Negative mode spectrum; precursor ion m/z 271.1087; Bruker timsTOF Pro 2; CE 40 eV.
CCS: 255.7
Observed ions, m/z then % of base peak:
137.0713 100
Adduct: [M-H]-
Candidate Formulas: C15H16N2O3 (-0.4 ppm), C12H20ClF3O (+1.8 ppm), C10H17ClN6O (+2.7 ppm), C8H21FN4OS2 (+7.0 ppm), C9H18F2N2O5 (-8.8 ppm); 27 CHNOPSFCl formulas within 10 ppm
Formula: C15H16N2O3
Precursor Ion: C15H15N2O3-
Fragments: 137.0713 C7H9N2O-
Name: 3-{[6-oxo-4-(propan-2-yl)-1,6-dihydropyrimidin-1-yl]methyl}benzoic acid
Smiles: CC(C)c1cc(=O)n(Cc2cccc(C(=O)O)c2)cn1
